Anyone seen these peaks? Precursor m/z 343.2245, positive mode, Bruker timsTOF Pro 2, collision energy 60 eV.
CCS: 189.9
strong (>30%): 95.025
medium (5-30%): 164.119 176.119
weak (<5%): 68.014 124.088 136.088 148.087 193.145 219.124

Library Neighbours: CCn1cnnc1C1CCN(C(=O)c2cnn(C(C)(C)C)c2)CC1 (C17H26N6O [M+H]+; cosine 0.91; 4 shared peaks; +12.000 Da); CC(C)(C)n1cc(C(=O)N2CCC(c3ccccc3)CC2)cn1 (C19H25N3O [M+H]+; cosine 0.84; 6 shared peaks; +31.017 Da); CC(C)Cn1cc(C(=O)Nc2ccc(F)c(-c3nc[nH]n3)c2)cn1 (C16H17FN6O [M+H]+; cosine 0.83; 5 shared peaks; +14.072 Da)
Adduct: [M+H]+
Formula: C18H26N6O
Rdbe: 9
Groups: amide, piperidine, pyrazole
Smiles: CC(C)(C)n1cc(C(=O)N2CCCC(c3nnc4n3CCC4)C2)cn1
